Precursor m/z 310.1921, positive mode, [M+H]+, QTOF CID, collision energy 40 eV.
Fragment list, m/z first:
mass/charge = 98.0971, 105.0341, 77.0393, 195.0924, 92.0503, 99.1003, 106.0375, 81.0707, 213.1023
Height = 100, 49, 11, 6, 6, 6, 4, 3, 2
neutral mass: 309.1841
formula: C19H23N3O
precursor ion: C19H24N3O+
fragments: 195.0924 C13H11N2+; 105.0341 C7H5O+; 98.0971 C6H12N+; 92.0503 C6H6N+; 77.0393 C6H5+
groups: amide, secondary amine, benzene ring, pyridine
smiles: O=C(c1ccccc1)N(Cc1ccccn1)C1CCCNCC1
